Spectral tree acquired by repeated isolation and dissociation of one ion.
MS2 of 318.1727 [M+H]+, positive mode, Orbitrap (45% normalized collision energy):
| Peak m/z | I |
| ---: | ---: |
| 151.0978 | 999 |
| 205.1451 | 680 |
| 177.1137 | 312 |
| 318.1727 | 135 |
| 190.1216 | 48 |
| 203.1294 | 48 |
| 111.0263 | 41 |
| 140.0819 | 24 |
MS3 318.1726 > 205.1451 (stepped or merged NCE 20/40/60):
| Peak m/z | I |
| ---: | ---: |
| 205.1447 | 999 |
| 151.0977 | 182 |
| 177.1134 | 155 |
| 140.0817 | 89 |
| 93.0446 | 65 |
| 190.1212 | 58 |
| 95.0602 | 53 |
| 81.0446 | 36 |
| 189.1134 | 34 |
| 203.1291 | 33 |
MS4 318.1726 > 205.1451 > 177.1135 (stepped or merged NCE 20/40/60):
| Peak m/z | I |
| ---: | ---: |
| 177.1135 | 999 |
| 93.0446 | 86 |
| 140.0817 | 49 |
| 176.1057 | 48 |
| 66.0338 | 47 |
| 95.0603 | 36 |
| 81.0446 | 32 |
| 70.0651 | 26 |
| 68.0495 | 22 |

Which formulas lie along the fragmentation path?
C16H21FN5O+ -(C5H4FNO)-> C11H17N4+ -(C2H4)-> C9H13N4+
{"formula": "C16H20FN5O", "smiles": "CN(C)c1ccnc(N2CCC(COc3ccc(F)cn3)C2)n1"}
